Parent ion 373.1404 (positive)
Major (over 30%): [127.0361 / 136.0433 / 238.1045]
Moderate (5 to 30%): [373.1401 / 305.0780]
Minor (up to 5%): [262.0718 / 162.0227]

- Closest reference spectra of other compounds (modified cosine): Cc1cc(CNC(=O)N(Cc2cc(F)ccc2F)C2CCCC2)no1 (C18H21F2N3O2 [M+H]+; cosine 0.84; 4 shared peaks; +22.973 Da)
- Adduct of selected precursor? [M+H]+
- Possible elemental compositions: C14H23F3N2O4S (+0.2 ppm), C17H25O7P (-1.8 ppm), C17H22F2N2O3S (+3.2 ppm); 105 CHNOPSFCl formulas within 10 ppm
- Best-fit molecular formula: C17H22F2N2O3S
- Assigned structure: O=C(N1CCS(=O)(=O)CC1)N(Cc1c(F)cccc1F)C1CCCC1
- Which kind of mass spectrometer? Bruker timsTOF Pro 2
- Collision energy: 20 eV
